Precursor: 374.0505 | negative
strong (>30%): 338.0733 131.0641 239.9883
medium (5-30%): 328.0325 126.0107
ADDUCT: [M+Cl]-
FORMULA: C15H18ClN3O2S
FRAGMENTS: 338.0733 C15H17ClN3O2S-, 239.9883 C10H7ClNO2S-
RDBE: 8
SMILES: C1(C(=O)Nc2ccc(Cl)cc2)CC(=O)N(CC)C(=NCC)S1
INSTRUMENT: Orbitrap ID-X
COLLISION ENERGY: NCE 15/20/60 merged
